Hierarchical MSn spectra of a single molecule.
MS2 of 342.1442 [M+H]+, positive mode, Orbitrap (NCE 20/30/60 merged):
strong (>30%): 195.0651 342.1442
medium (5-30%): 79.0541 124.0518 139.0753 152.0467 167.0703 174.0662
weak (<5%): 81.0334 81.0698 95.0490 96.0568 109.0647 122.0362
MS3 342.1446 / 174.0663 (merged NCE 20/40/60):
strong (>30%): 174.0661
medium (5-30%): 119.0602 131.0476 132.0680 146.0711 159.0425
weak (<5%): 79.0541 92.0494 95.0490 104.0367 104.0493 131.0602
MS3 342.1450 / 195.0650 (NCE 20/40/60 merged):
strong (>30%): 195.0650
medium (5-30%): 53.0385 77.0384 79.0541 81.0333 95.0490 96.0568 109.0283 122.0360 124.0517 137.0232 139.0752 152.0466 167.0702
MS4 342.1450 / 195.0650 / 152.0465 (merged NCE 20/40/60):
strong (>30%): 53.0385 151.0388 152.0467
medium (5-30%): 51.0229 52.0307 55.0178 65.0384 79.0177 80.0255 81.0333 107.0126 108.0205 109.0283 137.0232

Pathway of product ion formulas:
C18H20N3O4+, minus C9H12O3 gives C9H8N3O+
C18H20N3O4+, minus C8H9N3 gives C10H11O4+, minus C2H3O gives C8H8O3+
Formula	C18H19N3O4
Smiles	COc1cc(C(=O)Nc2nc3ccccc3n2C)cc(OC)c1OC
Name	3,4,5-trimethoxy-N-(1-methyl-1H-benzimidazol-2-yl)benzamide
